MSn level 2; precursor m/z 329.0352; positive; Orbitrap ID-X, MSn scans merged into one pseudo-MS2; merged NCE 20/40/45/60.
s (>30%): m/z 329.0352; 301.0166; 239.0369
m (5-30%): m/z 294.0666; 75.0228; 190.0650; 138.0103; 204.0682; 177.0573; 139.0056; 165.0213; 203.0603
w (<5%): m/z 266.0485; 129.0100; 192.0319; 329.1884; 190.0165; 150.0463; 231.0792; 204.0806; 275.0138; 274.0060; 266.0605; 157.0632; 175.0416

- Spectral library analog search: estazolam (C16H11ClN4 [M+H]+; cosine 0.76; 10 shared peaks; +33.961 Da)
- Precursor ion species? [M+H]+
- What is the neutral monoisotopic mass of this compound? 328.0283
- Suggest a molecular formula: C16H10Cl2N4
- Main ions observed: 294.0666 C16H11ClN4+, 190.0650 C14H8N+, 75.0228 C6H3+
- Structural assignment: Clc1ccc2c(c1)C(c1ccccc1Cl)=NCc1nncn1-2
- Identify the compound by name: 1-Desmethyl Triazolam
